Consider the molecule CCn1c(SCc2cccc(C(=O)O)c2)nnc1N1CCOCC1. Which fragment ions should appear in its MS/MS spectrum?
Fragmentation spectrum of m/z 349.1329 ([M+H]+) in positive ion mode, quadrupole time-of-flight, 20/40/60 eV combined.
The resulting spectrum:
strong (>30%): 135.045 [C8H7O2+] 349.133 [C16H21N4O3S+]
medium (5-30%): 129.024 156.056 157.059 169.055 [C6H9N4S+] 214.089 331.122 [C16H19N4O2S+]
CCS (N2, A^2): 174.0
